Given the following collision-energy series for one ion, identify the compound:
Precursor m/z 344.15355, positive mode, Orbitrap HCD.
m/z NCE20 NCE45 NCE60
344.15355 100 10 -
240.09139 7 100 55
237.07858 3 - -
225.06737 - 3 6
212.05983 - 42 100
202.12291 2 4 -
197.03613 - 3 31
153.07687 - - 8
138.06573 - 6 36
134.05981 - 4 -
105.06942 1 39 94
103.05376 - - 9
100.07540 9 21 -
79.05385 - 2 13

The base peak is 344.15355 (C17H22N5OS+) when the collision energy is low and 212.05983 (C7H10N5OS+) when it is high.
Adduct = [M+H]+
Fragments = 240.09139 C9H14N5OS+; 212.05983 C7H10N5OS+; 105.06942 C8H9+; 79.05385 C6H7+
Formula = C17H21N5OS
Smiles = S(CCc1ccccc1)c1nnc(-c2cn(C)nc2OC)n1CC
